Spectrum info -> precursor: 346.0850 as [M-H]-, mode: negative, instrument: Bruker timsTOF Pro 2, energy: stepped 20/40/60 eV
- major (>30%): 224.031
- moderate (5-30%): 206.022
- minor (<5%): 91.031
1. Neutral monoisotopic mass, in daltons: 347.0915
2. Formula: C14H16F3N3O2S
3. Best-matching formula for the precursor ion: C14H15F3N3O2S-
4. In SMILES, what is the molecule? Cn1cc(C(F)F)c(CNS(=O)(=O)CCc2ccccc2F)n1
5. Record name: N-{[4-(difluoromethyl)-1-methyl-1H-pyrazol-3-yl]methyl}-2-(2-fluorophenyl)ethane-1-sulfonamide
